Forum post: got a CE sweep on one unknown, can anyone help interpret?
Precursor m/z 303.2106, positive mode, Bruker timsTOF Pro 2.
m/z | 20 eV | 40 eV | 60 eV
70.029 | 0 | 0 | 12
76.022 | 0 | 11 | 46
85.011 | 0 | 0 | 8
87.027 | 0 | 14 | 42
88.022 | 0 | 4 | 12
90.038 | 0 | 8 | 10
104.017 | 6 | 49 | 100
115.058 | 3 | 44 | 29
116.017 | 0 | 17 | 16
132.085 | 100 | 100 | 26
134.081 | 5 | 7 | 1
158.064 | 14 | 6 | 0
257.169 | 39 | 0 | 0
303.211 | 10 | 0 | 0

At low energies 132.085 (C6H14NS+) dominates the spectrum; 104.017 (C3H6NOS+) does so at high energies.
Adduct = [M+H]+
Fragments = 257.169 C13H25N2OS+; 158.064 C7H12NOS+; 132.085 C6H14NS+; 116.017 C4H6NOS+; 115.058 C6H11S+; 104.017 C3H6NOS+; 88.022 C3H6NS+; 87.027 C4H7S+
Formula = C15H30N2O2S
Smiles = CCOC(CCNC(=O)N1CCSCCC1C)C(C)C
